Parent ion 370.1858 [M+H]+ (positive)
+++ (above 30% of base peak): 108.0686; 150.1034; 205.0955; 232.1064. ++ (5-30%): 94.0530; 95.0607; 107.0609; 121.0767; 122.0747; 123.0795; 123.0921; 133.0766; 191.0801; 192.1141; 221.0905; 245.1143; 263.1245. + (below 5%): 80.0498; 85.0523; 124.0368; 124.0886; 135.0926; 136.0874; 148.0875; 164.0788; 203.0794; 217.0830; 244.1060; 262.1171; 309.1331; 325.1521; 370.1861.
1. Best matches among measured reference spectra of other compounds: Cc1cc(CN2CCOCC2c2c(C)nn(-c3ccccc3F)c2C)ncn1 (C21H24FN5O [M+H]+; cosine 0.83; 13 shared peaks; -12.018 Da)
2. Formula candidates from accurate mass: C14H23F4N5O2 (-0.7 ppm), C17H22F3N5O (+2.4 ppm), C10H25FN9O3P (-4.5 ppm); 49 CHNOPSFCl formulas within 10 ppm
3. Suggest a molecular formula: C17H22F3N5O
4. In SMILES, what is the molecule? Cc1ccnc(CN2CCOCC2c2c(C)nn(CC(F)(F)F)c2C)n1
5. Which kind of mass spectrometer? Bruker timsTOF Pro 2
6. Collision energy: 40 eV
7. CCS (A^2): 177.7
